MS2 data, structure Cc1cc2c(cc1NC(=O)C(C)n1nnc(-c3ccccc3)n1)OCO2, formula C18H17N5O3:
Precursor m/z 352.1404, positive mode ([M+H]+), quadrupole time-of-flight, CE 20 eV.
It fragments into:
    120.081:2 C8H10N+
    147.067:4 C7H7N4+
    148.076:6 C9H10NO+
    163.076:3
    176.071:100 C10H10NO2+
    178.086:11 C10H12NO2+
    191.058:5
    206.082:48 C11H12NO3+
    352.140:24 C18H18N5O3+
CCS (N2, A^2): 187.1
